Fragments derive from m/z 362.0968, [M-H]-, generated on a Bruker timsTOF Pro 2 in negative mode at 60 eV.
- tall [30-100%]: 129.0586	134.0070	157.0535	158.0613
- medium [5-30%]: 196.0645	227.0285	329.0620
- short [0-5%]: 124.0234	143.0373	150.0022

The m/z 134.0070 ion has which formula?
C7H4NS-
Elemental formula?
C20H17N3O2S
What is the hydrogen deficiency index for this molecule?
14
Deduced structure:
Cc1ccc2ncc(C(=O)N(C)Cc3nc4ccccc4s3)c(O)c2c1
Molecule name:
N-[(1,3-benzothiazol-2-yl)methyl]-4-hydroxy-N,6-dimethylquinoline-3-carboxamide
